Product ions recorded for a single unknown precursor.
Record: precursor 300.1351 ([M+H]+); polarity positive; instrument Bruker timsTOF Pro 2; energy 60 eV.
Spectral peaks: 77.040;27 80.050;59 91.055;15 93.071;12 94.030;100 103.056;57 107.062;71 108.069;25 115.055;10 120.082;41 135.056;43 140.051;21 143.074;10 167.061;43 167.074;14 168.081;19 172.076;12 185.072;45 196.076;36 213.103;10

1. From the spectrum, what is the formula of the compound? C16H17N3O3
2. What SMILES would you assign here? Cc1ncc(C(=O)Nc2ccc(C(C)C(=O)O)cc2)c(C)n1
3. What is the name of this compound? 2-[4-(2,4-dimethylpyrimidine-5-amido)phenyl]propanoic acid
